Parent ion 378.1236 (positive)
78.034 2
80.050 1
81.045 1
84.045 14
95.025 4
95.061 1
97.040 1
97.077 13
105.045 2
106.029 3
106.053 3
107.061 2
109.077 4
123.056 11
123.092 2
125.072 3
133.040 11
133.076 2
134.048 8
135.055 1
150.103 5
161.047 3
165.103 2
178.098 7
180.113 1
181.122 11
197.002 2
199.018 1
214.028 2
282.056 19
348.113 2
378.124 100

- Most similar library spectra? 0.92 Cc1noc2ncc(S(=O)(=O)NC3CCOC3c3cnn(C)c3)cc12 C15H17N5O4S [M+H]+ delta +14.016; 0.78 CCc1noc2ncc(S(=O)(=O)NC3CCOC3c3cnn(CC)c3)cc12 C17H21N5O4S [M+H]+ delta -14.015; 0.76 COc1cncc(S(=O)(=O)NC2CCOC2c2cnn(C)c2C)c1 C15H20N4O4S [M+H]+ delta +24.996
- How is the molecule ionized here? [M+H]+
- Anyone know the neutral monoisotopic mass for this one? 377.1158
- Formulas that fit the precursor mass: C16H19N5O4S (+1.5 ppm), C14H22ClFN5O2P (-5.4 ppm), C18H20ClN3O4 (+5.5 ppm), C16H20ClN7S (-6.9 ppm), C12H21ClN7O3P (+8.3 ppm); 116 CHNOPSFCl formulas within 10 ppm
- Deduce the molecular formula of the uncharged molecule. C16H19N5O4S
- For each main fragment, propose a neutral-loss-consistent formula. 282.056 C11H12N3O4S+, 178.098 C9H12N3O+, 150.103 C8H12N3+, 133.040 C7H5N2O+, 123.056 C6H7N2O+, 109.077 C6H9N2+, 97.077 C5H9N2+, 84.045 C4H6NO+
- Which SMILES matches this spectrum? n1oc2ncc(S(=O)(=O)NC3CCOC3c3cnn(CC)c3)cc2c1C
- Instrument: Bruker timsTOF Pro 2
- Energy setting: 20/40/60 eV combined
- CCS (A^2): 189.6
